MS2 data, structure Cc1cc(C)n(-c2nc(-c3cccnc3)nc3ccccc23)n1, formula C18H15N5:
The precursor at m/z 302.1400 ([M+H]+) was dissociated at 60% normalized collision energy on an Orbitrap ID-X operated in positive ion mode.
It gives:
over 30%: 302.1403	286.1090	261.1134	258.1024	246.0900	234.1025	206.0711	105.0443
5 to 30%: 260.1057	220.0868	219.0790
